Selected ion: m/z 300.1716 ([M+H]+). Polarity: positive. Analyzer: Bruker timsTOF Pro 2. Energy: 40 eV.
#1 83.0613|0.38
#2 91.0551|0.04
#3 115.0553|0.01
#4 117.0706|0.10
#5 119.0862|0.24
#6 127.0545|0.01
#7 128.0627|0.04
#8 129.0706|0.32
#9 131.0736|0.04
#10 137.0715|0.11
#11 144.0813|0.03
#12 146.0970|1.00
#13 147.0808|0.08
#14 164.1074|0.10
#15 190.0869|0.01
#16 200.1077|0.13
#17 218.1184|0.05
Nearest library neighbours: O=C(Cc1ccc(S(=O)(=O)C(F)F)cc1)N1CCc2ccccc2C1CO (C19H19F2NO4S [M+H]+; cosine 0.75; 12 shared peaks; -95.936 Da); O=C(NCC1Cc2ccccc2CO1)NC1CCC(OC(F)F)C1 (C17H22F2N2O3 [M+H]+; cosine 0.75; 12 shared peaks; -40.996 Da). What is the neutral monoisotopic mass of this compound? 299.1634. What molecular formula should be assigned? C17H21N3O2. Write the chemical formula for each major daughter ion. 200.1077 C13H14NO+; 164.1074 C10H14NO+; 146.0970 C10H12N+; 137.0715 C7H9N2O+; 129.0706 C10H9+; 119.0862 C9H11+; 117.0706 C9H9+; 83.0613 C4H7N2+. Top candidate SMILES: Cc1cnn(CCC(=O)N2CCc3ccccc3C2CO)c1.
